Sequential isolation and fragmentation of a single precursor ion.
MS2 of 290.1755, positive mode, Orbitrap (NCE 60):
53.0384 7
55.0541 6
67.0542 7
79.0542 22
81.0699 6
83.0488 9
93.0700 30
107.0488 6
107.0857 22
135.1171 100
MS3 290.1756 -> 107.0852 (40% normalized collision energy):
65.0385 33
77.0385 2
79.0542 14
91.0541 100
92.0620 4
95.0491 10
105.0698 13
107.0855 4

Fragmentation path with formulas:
C17H24NO3+ -(C9H13NO3)-> C8H11+
Adduct	[M+H]+
Formula	C17H23NO3
Name	N-(adamantan-1-yl)-5-(methoxymethyl)furan-2-carboxamide
Smiles	COCc1ccc(C(=O)NC23CC4CC(CC(C4)C2)C3)o1
